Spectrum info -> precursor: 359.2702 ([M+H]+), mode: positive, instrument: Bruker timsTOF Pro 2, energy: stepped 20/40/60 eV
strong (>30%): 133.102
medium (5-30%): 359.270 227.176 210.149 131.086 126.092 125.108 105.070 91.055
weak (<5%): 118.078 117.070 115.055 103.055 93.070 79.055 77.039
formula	C22H34N2O2
smiles	Cc1cccc(C)c1C(C)NC(=O)C1CCC(NC(=O)C(C)(C)C)CC1
